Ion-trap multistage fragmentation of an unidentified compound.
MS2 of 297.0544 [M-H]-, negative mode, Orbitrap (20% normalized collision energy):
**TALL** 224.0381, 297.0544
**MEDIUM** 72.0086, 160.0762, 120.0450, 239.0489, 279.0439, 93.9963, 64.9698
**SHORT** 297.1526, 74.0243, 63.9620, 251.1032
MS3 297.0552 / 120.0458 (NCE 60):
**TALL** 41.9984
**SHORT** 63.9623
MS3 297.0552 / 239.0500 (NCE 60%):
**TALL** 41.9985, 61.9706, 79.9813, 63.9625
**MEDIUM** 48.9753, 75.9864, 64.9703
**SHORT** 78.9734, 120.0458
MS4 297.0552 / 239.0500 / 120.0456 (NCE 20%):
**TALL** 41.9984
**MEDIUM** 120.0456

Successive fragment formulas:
C12H13N2O5S-, minus C5H7NO4S gives C7H6NO-
C12H13N2O5S-, minus C2H2O2 gives C10H11N2O3S-, minus C3H5NO2S gives C7H6NO-
Question: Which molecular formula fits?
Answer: C12H14N2O5S
Question: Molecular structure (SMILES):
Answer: c1ccccc1C(=O)N1CC(S(=O)(=O)NCC(=O)O)C1
